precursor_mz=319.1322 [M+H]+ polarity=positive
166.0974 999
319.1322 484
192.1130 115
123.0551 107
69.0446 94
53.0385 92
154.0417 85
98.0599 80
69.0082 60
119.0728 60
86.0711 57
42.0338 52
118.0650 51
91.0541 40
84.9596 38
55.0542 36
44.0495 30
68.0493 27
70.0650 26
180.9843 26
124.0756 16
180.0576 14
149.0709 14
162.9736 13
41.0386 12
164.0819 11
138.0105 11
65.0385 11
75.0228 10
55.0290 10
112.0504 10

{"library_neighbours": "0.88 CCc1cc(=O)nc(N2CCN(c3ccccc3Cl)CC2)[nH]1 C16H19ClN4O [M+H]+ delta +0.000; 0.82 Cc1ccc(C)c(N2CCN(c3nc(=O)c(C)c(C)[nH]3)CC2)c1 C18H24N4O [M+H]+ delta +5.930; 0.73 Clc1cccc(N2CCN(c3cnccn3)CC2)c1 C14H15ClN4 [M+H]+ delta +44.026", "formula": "C16H19ClN4O", "smiles": "Cc1[nH]c(N2CCN(c3cccc(Cl)c3)CC2)nc(=O)c1C", "instrument": "Orbitrap ID-X, MSn scans merged into one pseudo-MS2", "collision_energy": "NCE 20/40/45/60 merged"}
